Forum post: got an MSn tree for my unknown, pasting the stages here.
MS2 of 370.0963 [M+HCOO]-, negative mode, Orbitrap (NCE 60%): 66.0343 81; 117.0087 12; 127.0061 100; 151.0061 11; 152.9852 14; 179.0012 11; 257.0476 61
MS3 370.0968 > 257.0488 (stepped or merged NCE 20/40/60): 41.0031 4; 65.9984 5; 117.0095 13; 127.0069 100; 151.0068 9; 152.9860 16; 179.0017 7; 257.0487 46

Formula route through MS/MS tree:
C19H17ClN3O3- -(C5H7NO2)-> C14H10ClN2O-
1. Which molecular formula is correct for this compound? C18H16ClN3O
2. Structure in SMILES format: O=C(Nc1ccc(Cl)nc1)C(Cc1ccccc1)n1cccc1
